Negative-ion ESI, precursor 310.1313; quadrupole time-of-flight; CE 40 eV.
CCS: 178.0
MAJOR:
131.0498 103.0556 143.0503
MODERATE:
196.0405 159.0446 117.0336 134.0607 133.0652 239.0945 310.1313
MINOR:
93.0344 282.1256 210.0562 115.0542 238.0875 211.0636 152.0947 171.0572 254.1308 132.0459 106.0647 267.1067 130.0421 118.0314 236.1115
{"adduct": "[M-H]-", "formula": "C16H17N5O2", "groups": "amide; benzene ring; piperidine; furan", "name": "1-(3-methyl-1-benzofuran-2-carbonyl)-3-(1H-1,2,3,4-tetrazol-5-yl)piperidine", "smiles": "Cc1c(C(=O)N2CCCC(c3nnn[nH]3)C2)oc2ccccc12"}
